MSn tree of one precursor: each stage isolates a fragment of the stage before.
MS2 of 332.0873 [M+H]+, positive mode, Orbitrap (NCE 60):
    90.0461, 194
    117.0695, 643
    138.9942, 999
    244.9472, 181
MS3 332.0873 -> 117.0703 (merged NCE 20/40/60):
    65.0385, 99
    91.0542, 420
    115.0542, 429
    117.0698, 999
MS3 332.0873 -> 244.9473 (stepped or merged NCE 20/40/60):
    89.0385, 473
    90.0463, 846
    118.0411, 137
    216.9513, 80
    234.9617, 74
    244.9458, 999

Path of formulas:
C18H19ClNOS+ -(C9H10ClNOS)-> C9H9+
formula: C18H18ClNOS
smiles: O=C(c1ccccc1Cl)N1CCSC(c2ccccc2)CC1
